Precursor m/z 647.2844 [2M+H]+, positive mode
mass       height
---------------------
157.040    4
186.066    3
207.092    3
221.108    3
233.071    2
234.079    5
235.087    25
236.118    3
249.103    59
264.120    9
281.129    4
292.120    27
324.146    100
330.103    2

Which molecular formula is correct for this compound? C17H17N5O2. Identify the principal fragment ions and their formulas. 324.146 C17H18N5O2+; 292.120 C16H14N5O+. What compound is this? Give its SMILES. COC(C(=O)Nc1cccc(-c2nnnn2C)c1)c1ccccc1. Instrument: Bruker timsTOF Pro 2. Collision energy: stepped 20/40/60 eV. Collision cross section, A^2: 244.6.
